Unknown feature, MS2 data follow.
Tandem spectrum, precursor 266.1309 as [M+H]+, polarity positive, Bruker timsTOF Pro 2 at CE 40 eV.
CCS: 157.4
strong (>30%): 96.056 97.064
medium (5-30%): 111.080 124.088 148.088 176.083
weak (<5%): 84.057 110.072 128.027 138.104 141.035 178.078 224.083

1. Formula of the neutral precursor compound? C13H16FN3O2
2. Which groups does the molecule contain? benzene ring, aryl fluoride
3. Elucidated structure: n1cnc(COc2ccc(F)cc2OC(C)C)n1C
